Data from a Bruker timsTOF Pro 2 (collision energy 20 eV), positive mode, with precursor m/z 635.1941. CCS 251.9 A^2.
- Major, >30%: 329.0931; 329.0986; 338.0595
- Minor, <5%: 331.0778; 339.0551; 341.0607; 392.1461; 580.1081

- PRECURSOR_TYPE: [2M+Na]+
- Monoisotopic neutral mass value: 306.1038
- State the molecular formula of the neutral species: C15H18N2O3S
- MS2 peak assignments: 329.0931 C15H18N2NaO3S+
